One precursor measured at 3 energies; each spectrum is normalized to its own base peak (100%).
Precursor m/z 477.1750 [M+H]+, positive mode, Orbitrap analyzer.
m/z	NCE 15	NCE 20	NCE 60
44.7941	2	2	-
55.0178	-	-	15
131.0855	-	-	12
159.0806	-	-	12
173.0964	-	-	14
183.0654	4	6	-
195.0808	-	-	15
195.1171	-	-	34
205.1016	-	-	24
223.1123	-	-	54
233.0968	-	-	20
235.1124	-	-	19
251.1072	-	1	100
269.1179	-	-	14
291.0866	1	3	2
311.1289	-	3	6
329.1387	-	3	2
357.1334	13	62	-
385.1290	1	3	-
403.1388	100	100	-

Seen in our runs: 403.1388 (C21H23O8+) tops the low-energy scan, 251.1072 (C17H15O2+) tops the high-energy scan.
{"fragments": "403.1388 C21H23O8+, 357.1334 C20H21O6+, 269.1179 C17H17O3+, 251.1072 C17H15O2+, 235.1124 C17H15O+, 233.0968 C17H13O+, 223.1123 C16H15O+, 195.0808 C14H11O+", "formula": "C24H28O10", "class": "Prenol lipids / Terpene lactones", "smiles": "COC(=O)C1(O)C(OC(C)=O)CCC2C3(CC(c4ccoc4)OC3=O)C(C)=CCC21C(=O)OC"}
